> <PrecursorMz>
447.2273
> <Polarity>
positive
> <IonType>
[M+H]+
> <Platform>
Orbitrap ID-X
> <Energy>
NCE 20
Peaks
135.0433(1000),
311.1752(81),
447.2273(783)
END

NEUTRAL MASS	446.2206
FORMULA	C27H30N2O4
SMILES	OC(COc1ccc(-c2ccccc2)cc1)CN1CCN(Cc2ccc3c(c2)OCO3)CC1
